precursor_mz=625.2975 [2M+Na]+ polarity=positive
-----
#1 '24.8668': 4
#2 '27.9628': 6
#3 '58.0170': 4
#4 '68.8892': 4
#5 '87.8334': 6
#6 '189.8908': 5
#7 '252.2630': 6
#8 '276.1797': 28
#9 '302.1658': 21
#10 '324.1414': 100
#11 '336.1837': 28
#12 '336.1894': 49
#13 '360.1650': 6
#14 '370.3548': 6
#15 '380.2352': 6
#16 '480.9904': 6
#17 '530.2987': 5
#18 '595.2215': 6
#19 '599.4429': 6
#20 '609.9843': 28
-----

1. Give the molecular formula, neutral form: C15H19N5O2
2. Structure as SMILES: CNC(=O)CN1CCN(C(=O)c2ccc3cc[nH]c3n2)CC1
3. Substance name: N-methyl-2-(4-{1H-pyrrolo[2,3-b]pyridine-6-carbonyl}piperazin-1-yl)acetamide
4. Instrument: Bruker timsTOF Pro 2
5. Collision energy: 20 eV
6. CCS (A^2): 228.9
